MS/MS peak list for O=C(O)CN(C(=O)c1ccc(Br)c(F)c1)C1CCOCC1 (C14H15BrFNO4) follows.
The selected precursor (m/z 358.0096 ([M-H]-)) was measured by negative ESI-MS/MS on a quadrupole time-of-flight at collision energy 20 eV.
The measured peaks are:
78.919 : 23 [Br-],
172.941 : 27 [C6H3BrF-],
228.954 : 10,
229.962 : 12 [C8H6BrFNO-],
234.093 : 50 [C13H13FNO2-],
265.998 : 3 [C12H10BrFN-],
284.009 : 7 [C12H12BrFNO-],
286.024 : 6 [C12H14BrFNO-],
314.020 : 24 [C13H14BrFNO2-],
358.009 : 100 [C14H14BrFNO4-]
